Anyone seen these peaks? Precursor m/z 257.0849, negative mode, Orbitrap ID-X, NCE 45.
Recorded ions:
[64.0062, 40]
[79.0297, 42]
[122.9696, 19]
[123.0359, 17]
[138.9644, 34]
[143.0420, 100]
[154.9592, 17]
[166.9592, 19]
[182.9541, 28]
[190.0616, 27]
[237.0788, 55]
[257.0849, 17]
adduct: [M-H]-
fragments: 237.0788 C10H10FN4O2-; 190.0616 C9H8N3O2-
formula: C10H12F2N4O2
groups: nitrile, pyrimidine
smiles: Cn1c(NCC(C)(F)F)c(C#N)c(=O)n(C)c1=O
